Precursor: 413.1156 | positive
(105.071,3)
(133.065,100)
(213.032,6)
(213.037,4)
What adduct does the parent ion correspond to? [M+H]+
exact_mass_neutral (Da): 412.1093
Candidate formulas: C22H13FN6O2 (-0.2 ppm), C10H22F2N4O9S (+1.9 ppm), C21H20N2O5S (-2.4 ppm); 238 CHNOPSFCl formulas within 10 ppm
Formula: C21H20N2O5S
Fragmentation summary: 213.032 C8H9N2O3S+; 133.065 C9H9O+
Any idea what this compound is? N-(3,4-dihydro-2H-1-benzopyran-4-yl)-3-{[(furan-2-yl)methyl]sulfamoyl}benzamide
Enter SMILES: O=C(NC1CCOc2ccccc21)c1cccc(S(=O)(=O)NCc2ccco2)c1
Which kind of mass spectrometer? Bruker timsTOF Pro 2
Which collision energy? 20 eV
Collision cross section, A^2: 194.3
